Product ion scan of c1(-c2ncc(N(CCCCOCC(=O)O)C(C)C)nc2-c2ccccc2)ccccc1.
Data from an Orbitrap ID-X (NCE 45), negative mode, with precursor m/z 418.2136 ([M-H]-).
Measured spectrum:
Dominant:
75.0085; 288.1494
Intermediate:
158.0470; 231.0920; 246.1029; 418.2115
Minor:
72.9929; 245.1075; 302.1649
